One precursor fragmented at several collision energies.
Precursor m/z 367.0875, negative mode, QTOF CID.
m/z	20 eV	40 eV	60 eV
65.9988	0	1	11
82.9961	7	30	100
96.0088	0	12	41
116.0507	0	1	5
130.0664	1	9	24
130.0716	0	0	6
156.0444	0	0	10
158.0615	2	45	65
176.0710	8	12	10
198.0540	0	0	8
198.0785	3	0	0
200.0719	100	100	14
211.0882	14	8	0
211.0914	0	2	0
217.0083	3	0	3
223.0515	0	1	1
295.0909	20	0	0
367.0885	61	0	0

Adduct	[M-H]-
Fragments	176.0710 C10H10NO2-; 158.0615 C10H8NO-; 130.0664 C9H8N-; 96.0088 C4H2NO2-; 82.9961 C4H3S-; 65.9988 C3NO-
Formula	C18H16N4O3S
Smiles	O=C(O)C1Cc2ccccc2CN1C(=O)c1cn(Cc2cccs2)nn1
Name	2-{1-[(thiophen-2-yl)methyl]-1H-1,2,3-triazole-4-carbonyl}-1,2,3,4-tetrahydroisoquinoline-3-carboxylic acid
